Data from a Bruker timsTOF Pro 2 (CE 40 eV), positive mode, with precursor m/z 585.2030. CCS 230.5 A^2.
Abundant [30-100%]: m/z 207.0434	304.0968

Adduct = [2M+Na]+
Formula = C14H16FNO4
